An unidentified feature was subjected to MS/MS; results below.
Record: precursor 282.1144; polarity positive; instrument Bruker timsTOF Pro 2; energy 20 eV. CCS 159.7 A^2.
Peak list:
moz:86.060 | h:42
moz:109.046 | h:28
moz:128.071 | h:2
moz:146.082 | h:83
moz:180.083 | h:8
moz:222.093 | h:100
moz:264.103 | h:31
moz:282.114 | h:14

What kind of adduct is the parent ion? [M+H]+. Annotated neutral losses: C2H4O2 (acetic acid) to 222.093. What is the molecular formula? C14H16FNO4. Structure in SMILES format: O=C(O)CC1COCCN1C(=O)Cc1cccc(F)c1.
